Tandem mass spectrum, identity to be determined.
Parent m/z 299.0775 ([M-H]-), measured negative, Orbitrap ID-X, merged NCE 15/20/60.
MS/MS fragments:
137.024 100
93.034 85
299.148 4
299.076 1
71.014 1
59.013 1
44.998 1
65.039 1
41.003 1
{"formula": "C13H16O8", "smiles": "O=C(O)c1ccc(OC2OC(CO)C(O)C(O)C2O)cc1", "name": "4-(beta-D-glucosyloxy)benzoic acid", "reported_from": "Pinus densiflora, Picea abies and 6 more"}
